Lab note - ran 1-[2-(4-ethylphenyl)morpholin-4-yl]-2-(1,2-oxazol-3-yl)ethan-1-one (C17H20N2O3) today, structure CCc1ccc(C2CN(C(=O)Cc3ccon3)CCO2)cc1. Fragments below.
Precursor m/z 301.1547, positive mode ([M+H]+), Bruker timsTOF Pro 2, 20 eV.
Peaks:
BEGIN PEAKS
m/z 145.0891 (4)
m/z 153.0662 (100)
m/z 154.0501 (15)
m/z 174.1280 (22)
m/z 192.1385 (73)
m/z 218.1178 (5)
m/z 283.1443 (39)
m/z 301.1548 (43)
END PEAKS
